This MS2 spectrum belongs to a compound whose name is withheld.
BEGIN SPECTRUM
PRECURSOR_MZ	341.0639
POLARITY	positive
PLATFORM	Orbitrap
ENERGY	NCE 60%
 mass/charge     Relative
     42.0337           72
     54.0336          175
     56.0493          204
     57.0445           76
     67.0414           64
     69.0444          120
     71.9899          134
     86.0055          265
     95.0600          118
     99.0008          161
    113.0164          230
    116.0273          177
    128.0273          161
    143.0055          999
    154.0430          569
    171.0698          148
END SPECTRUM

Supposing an [M+H]+ ion, M works out to 341.0639 - 1.0073 = 340.0566 Da.
Candidates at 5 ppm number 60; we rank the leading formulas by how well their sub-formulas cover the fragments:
C9H11F3N6O3S +0.2 ppm, 100%
C10H15F2N4O3PS -1.3 ppm, 100%
C14H14ClFN4OS +1.6 ppm, 100%
Explained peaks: C14H14ClFN4OS ties C9H11F3N6O3S. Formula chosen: C14H14ClFN4OS (+1.6 ppm, RDBE 9).
Explaining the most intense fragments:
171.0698 C6H11N4S+, loss of C8H4ClFO
143.0055 C7H5ClF+, loss of C7H10N4OS
116.0273 C3H6N3S+, loss of C11H9ClFNO
56.0493 C3H6N+, loss of C11H9ClFN3OS
54.0336 C3H4N+, loss of C11H11ClFN3OS
Solution: 2-(2-Chloro-6-fluorophenyl)-N-[1-(5-methyl-1,3,4-thiadiazol-2-yl)azetidin-3-yl]acetamide (C14H14ClFN4OS), SMILES Cc1nnc(N2CC(NC(=O)Cc3c(F)cccc3Cl)C2)s1.
